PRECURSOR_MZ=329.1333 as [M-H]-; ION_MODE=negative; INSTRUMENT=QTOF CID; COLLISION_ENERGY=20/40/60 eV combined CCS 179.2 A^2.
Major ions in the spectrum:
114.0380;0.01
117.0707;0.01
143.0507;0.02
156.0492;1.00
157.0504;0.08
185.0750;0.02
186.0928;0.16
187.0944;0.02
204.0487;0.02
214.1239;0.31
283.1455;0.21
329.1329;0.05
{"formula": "C18H22N2O2S", "smiles": "O=C(NCC1CC1)C1CSCN1C(=O)C1CC1c1ccccc1", "name": "N-(cyclopropylmethyl)-3-(2-phenylcyclopropanecarbonyl)-1,3-thiazolidine-4-carboxamide"}
